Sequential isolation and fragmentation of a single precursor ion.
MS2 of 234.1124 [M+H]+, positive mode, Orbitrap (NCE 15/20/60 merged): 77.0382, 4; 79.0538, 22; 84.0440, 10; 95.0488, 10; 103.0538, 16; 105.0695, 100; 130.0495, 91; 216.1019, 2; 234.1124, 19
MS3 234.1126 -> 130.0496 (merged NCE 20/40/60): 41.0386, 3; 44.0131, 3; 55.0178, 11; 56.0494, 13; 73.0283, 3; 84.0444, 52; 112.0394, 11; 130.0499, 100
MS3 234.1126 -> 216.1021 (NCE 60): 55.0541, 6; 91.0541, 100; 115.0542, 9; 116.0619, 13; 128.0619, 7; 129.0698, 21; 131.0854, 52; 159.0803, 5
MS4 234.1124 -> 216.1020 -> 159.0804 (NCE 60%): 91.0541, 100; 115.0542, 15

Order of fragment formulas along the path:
C13H16NO3+ -(C8H8)-> C5H8NO3+
C13H16NO3+ -(H2O)-> C13H14NO2+ -(C2H3NO)-> C11H11O+
FORMULA	C13H15NO3
SMILES	CC(c1ccccc1)N1CC(C(=O)O)CC1=O
